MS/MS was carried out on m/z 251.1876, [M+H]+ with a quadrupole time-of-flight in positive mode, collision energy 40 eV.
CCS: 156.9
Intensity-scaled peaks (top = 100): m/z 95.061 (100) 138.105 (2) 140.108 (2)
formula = C13H22N4O
fragments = 95.061 C5H7N2+
smiles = CC1(CCC)C(=O)NCCN1Cc1ccn(C)n1
